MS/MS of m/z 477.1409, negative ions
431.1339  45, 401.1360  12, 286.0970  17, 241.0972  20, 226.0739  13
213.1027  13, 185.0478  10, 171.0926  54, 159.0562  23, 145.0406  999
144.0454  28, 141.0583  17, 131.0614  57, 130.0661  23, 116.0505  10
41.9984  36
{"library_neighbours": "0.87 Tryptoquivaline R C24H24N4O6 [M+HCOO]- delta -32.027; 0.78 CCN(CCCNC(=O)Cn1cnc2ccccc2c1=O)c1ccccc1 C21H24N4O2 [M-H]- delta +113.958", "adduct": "[M+HCOO]-", "candidate_formulas": "C23H20N4O5 (-1.6 ppm), C22H26FN2O2PS (-2.2 ppm), C10H25ClF4N8O2S (-4.4 ppm); 110 CHNOPSFCl formulas within 5 ppm", "formula": "C23H20N4O5", "fragments": "171.0926 C11H11N2-; 145.0406 C8H5N2O-; 131.0614 C8H7N2-", "diagnostic_ions": "41.9984 = cyanate", "rdbe": "16", "name": "Tryptoquivaline G", "smiles": "CC1(C)C(=O)N2c3ccccc3C3(CC(n4cnc5ccccc5c4=O)C(=O)O3)C2N1O", "main_genus": "Aspergillus", "instrument": "Orbitrap ID-X, MSn scans merged into one pseudo-MS2", "collision_energy": "NCE 15/20/40/60 merged"}
